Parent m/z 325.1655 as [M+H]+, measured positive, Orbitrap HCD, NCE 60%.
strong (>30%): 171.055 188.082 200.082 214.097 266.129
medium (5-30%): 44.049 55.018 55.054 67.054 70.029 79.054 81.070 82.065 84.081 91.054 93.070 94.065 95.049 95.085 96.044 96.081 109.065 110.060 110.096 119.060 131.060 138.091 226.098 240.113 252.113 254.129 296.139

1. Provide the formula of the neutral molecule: C18H20N4O2
2. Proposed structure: C12(CCCN(c3nccc(Oc4ccccc4)n3)C1)CNC(=O)C2
